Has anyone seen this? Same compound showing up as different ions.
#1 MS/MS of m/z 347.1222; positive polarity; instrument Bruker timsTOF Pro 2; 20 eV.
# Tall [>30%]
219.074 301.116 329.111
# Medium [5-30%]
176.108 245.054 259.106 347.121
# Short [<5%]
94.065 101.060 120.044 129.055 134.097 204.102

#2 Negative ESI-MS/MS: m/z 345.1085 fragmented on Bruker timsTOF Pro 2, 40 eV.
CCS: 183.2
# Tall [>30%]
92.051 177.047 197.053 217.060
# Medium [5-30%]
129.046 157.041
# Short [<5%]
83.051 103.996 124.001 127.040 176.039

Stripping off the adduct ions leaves 346.1149 from 347.1222 as [M+H]+; 346.1158 from 345.1085 as [M-H]-.
Formula	C15H17F3N2O4
Fragments	from the [M+H]+ precursor, 329.111 C15H16F3N2O3+, 301.116 C14H16F3N2O2+, 259.106 C12H14F3N2O+, 245.054 C10H8F3N2O2+, 219.074 C9H10F3N2O+
Smiles	CC(C)(CC(=O)Nc1ccc(C(=O)NCC(F)(F)F)cc1)C(=O)O
Name	2,2-dimethyl-3-({4-[(2,2,2-trifluoroethyl)carbamoyl]phenyl}carbamoyl)propanoic acid
